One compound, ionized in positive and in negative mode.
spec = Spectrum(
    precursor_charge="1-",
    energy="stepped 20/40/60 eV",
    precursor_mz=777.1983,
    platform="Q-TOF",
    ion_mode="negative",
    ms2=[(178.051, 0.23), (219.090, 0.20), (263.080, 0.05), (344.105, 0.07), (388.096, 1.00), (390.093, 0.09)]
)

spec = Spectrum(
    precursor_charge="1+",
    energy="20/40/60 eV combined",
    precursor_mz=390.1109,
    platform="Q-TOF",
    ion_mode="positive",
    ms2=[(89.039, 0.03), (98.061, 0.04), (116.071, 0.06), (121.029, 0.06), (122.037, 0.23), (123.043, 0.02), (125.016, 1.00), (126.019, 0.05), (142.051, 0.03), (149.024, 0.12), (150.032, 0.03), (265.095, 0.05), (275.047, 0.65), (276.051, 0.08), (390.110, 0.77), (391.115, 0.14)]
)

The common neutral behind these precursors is 389.1028 from 777.1983 as [2M-H]-, 389.1036 from 390.1109 as [M+H]+.
- Formula: C20H20ClNO5
- Peak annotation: from the [M+H]+ precursor, 275.047 C15H12ClO3+, 149.024 C8H5O3+, 125.016 C7H6Cl+, 121.029 C7H5O2+, 116.071 C5H10NO2+
- Annotation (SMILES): COc1cc(C(=O)N2CCC(C(=O)O)C2)ccc1OCc1ccc(Cl)cc1
